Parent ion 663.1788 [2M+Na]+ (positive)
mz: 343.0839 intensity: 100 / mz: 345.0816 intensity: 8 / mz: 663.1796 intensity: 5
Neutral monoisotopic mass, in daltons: 320.0943. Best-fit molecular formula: C14H16N4O3S. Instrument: Bruker timsTOF Pro 2. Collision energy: 20 eV. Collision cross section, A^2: 249.6.
